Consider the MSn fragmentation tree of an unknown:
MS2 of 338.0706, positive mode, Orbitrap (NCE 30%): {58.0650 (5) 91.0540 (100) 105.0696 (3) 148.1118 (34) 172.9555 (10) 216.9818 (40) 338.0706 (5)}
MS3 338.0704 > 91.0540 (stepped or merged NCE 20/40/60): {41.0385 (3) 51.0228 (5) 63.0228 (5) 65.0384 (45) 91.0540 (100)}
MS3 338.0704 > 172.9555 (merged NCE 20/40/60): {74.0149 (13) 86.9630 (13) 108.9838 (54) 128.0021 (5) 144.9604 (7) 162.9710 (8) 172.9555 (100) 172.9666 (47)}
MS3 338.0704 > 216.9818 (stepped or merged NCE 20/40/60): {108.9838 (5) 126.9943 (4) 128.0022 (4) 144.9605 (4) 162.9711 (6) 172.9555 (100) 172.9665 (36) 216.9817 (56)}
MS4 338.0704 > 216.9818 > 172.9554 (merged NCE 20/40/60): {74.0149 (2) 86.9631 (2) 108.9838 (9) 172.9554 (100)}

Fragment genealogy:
C17H18Cl2NO2+ -(C10H11Cl2NO2)-> C7H7+
C17H18Cl2NO2+ -(C10H15NO)-> C7H3Cl2O+
C17H18Cl2NO2+ -(C8H11N)-> C9H7Cl2O2+ -(C2H4O)-> C7H3Cl2O+
ADDUCT	[M+H]+
FORMULA	C17H17Cl2NO2
SMILES	Clc1cc(Cl)ccc1C(=O)OCCN(C)Cc1ccccc1
